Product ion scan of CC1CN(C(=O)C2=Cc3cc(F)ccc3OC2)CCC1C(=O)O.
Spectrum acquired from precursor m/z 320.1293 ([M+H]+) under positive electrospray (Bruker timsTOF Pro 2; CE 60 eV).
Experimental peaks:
strong (>30%): 101.039 133.046 [C9H6F+] 149.041 [C9H6FO+]
medium (5-30%): 75.024 103.056 107.030 [C7H4F+] 121.046 [C8H6F+] 177.036 [C10H6FO2+]
Ion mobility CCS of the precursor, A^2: 174.8
